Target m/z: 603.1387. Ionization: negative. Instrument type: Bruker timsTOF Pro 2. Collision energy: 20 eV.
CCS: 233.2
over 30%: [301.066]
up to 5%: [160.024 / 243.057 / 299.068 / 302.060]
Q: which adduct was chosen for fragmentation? [2M-H]-
Monoisotopic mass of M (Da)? 302.0725
So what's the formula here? C15H14N2O3S
